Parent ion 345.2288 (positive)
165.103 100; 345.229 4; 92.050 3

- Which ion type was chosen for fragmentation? [M+H]+
- Formulas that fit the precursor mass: C19H28N4O2 (+0.9 ppm), C9H26F2N10O2 (+2.0 ppm), C14H29ClN8 (+3.3 ppm), C13H30F2N4O4 (-5.8 ppm); 23 CHNOPSFCl formulas within 10 ppm
- Which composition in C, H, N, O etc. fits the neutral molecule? C19H28N4O2
- Interpreted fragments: 165.103 C9H13N2O+
- Which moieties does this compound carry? alcohol, tertiary amine, pyridine, pyrazole
- Candidate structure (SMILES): CCn1cc(C2OCCCC2CN(CCO)Cc2cccnc2)cn1
- Give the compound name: 2-({[(2R,3S)-2-(1-ethyl-1H-pyrazol-4-yl)oxan-3-yl]methyl}[(pyridin-3-yl)methyl]amino)ethan-1-ol
- Instrument: Bruker timsTOF Pro 2
- Collision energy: 20 eV
- Collision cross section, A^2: 177.9
